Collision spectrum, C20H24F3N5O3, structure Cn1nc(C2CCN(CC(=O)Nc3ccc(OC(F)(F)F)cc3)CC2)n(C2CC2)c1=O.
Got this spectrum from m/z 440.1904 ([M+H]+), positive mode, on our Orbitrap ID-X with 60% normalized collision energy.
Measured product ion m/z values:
{"ms2": {"70.065": [0.26, "C4H8N+"],"96.080": [0.32, "C6H10N+"],"152.082": [0.15, "C7H10N3O+"],"192.113": [1.00, "C10H14N3O+"],"235.155": [0.25, "C12H19N4O+"]}}
